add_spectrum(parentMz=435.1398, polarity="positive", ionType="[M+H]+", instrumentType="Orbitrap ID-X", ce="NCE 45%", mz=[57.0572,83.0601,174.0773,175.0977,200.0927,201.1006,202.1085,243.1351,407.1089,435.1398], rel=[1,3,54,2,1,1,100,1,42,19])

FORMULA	C19H20F2N6O2S
SMILES	CN(C1CN(c2ccc3nnc(C4CCC4)n3n2)C1)S(=O)(=O)c1cc(F)cc(F)c1
